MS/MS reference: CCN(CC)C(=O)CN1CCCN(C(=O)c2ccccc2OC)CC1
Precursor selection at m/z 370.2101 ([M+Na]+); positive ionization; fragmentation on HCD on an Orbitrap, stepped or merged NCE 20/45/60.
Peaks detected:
'94.0647' '30'; '95.0487' '14'; '112.0753' '53'; '135.0437' '60'; '135.0799' '7'; '136.0470' '35'; '136.0835' '8'; '220.0381' '15'; '292.1740' '12'; '370.2103' '100'
